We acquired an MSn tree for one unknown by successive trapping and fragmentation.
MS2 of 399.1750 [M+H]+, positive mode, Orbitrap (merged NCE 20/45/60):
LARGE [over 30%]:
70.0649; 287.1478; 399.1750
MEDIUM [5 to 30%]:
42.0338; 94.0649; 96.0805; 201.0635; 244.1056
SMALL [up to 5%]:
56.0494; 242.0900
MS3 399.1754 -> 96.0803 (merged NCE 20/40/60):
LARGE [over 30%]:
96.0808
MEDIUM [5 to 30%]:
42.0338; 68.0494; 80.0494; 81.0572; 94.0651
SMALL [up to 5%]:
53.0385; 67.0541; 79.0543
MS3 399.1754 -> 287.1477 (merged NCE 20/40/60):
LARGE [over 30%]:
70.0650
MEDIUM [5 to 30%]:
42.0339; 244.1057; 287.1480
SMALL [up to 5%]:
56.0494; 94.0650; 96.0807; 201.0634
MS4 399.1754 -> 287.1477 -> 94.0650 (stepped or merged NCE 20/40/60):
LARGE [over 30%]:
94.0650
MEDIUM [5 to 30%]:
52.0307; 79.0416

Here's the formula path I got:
C17H22F3N6O2+ -(C11H12F3N5O2)-> C6H10N+
C17H22F3N6O2+ -(C4H4N2O2)-> C13H18F3N4+ -(C7H10F3N3)-> C6H8N+
Question: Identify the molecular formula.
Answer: C17H21F3N6O2
Question: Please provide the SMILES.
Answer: O=C(CN1CCC(c2nc(C(F)(F)F)n3c2CNCC3)CC1)Nc1ccon1
